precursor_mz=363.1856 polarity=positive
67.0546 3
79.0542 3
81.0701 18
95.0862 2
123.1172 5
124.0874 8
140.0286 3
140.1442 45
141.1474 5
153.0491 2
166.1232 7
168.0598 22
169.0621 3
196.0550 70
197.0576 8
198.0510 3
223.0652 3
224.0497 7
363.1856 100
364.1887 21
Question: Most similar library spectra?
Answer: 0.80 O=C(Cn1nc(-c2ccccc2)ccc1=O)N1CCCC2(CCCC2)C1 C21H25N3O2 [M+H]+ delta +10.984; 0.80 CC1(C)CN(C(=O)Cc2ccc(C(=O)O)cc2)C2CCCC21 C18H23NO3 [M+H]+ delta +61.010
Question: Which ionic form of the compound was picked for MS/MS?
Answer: [M+H]+
Question: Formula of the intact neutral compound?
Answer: C18H26N4O2S
Question: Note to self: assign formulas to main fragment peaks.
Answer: 196.0550 C8H10N3OS+, 168.0598 C7H10N3S+, 166.1232 C10H16NO+, 140.1442 C9H18N+, 81.0701 C6H9+
Question: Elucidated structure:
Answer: O=C1NCCCN1c1nc(CC(=O)N2CCCC3CCCCC32)cs1
Question: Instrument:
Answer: Bruker timsTOF Pro 2
Question: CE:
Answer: stepped 20/40/60 eV
Question: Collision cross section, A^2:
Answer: 191.1
